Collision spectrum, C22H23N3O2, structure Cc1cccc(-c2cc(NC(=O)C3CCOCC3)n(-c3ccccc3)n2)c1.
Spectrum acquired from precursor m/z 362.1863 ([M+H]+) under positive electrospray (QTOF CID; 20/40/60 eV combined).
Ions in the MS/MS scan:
ion at 362.1872, 100 C22H24N3O2+
ion at 250.1344, 86 C16H16N3+
ion at 209.1079, 6
ion at 133.0764, 7
ion at 118.0655, 7
ion at 106.0656, 14
